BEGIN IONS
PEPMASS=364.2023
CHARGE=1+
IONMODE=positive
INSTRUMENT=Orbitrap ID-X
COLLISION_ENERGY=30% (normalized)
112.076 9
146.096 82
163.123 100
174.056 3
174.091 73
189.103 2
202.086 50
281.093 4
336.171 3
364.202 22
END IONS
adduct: [M+H]+
candidate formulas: C22H25N3O2 (+1.0 ppm), C17H28F3N3S (-1.6 ppm), C16H31Cl2N5 (-1.7 ppm); 22 CHNOPSFCl formulas within 5 ppm
formula: C22H25N3O2
rdbe: 12
smiles: CCOc1cccc2[nH]cc(CC(=O)NCC3(c4ccccn4)CCC3)c12
name: 2-(4-ethoxy-1H-indol-3-yl)-N-{[1-(pyridin-2-yl)cyclobutyl]methyl}acetamide
